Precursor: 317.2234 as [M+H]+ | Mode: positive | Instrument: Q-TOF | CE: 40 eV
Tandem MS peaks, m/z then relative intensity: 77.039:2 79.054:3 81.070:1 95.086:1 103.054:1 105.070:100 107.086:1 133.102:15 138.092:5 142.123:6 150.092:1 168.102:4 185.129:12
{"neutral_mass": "316.2151", "precursor_ion": "C19H29N2O2+", "fragments": "185.129 C9H17N2O2+, 133.102 C10H13+, 105.070 C8H9+", "formula": "C19H28N2O2", "rdbe": "7", "groups": "urea, benzene ring, pyrrolidine", "name": "N-[1-(4-methylphenyl)propyl]-8-oxa-2-azaspiro[4.5]decane-2-carboxamide", "smiles": "CCC(NC(=O)N1CCC2(CCOCC2)C1)c1ccc(C)cc1"}
